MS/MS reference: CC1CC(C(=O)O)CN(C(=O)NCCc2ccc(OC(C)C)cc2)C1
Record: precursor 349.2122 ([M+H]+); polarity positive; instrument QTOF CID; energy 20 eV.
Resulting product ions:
{170.080 ... 48 / 289.159 ... 100 / 331.199 ... 55}
Ion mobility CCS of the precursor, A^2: 269.0
